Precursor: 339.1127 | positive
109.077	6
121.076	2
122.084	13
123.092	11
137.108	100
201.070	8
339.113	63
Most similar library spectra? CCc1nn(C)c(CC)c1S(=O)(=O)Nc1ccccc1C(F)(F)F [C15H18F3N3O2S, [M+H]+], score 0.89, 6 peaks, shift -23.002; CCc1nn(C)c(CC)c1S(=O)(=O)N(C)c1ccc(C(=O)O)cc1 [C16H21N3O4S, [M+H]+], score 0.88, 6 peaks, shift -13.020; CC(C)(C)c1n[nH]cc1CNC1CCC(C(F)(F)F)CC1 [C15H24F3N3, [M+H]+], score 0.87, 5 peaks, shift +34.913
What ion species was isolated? [M+H]+
Formula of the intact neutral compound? C14H18N4O4S
Which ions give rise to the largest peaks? 137.108 C8H13N2+, 123.092 C7H11N2+, 122.084 C7H10N2+
How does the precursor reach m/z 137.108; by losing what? C6H6N2O4S
Elucidated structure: CCc1nn(C)c(CC)c1S(=O)(=O)Nc1ccc([N+](=O)[O-])cc1
MS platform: Bruker timsTOF Pro 2
CE: stepped 20/40/60 eV
CCS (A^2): 179.1
